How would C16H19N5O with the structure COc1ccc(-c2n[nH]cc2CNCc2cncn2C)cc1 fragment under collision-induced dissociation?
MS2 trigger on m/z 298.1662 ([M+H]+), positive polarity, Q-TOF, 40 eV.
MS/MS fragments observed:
83.0607 (int. 100) [C4H7N2+] 95.0603 (int. 4) [C5H7N2+] 112.0872 (int. 17) [C5H10N3+] 144.0689 (int. 2) [C9H8N2+] 145.0531 (int. 4) 160.0763 (int. 10) 170.0608 (int. 5) [C11H8NO+] 172.0633 (int. 8) [C8H6N5+] 187.0875 (int. 37) [C11H11N2O+]
Ion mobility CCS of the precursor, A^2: 166.0
